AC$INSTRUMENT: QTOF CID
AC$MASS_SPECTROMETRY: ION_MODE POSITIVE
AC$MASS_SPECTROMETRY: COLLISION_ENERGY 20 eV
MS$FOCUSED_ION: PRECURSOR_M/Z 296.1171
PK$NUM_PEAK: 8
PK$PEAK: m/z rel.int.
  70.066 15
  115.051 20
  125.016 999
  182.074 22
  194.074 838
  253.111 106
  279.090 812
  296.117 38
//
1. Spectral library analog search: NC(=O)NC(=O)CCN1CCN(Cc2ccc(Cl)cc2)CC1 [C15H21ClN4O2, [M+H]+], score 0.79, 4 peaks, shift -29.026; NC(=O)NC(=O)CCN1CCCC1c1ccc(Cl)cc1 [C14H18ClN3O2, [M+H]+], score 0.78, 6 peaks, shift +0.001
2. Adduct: [M+H]+
3. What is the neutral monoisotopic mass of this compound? 295.1088
4. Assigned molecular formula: C14H18ClN3O2
5. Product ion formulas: 279.090 C14H16ClN2O2+, 253.111 C13H18ClN2O+, 194.074 C11H13ClN+, 125.016 C7H6Cl+
6. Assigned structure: NC(=O)NC(=O)CCN(Cc1ccc(Cl)cc1)C1CC1
